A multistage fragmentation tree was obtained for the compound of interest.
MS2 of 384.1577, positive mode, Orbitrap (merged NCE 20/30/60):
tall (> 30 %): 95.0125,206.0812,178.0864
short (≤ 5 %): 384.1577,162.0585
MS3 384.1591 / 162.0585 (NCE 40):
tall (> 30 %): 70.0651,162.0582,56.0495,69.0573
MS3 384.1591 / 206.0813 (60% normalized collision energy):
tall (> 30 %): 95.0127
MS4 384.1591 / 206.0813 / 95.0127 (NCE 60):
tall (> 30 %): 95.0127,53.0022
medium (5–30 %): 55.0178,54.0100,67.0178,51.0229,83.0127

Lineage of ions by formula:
C17H26N3O5S+, minus C11H14N2O3 gives C6H12NO2S+
C17H26N3O5S+, minus C6H14N2O2S gives C11H12NO3+, minus C6H9NO gives C5H3O2+
Question: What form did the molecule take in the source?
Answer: [M+H]+
Question: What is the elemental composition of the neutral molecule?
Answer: C17H25N3O5S
Question: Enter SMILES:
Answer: O=C(NCCN1CCS(=O)(=O)CC1)C1CCCCN1C(=O)c1ccco1
